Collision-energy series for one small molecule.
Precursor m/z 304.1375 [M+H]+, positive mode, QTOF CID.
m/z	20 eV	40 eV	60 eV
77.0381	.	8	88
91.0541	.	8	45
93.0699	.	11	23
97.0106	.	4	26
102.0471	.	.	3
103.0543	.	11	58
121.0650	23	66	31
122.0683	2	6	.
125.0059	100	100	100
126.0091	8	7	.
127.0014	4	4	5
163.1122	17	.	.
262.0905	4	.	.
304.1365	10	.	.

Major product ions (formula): 163.1122 C11H15O+, 125.0059 C6H5OS+, 121.0650 C8H9O+, 103.0543 C8H7+, 97.0106 C5H5S+, 93.0699 C7H9+, 91.0541 C7H7+, 77.0381 C6H5+. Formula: C17H21NO2S. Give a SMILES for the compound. Cc1ccc(C(=O)NCCc2ccc(OC(C)C)cc2)s1. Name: 5-methyl-N-{2-[4-(propan-2-yloxy)phenyl]ethyl}thiophene-2-carboxamide.
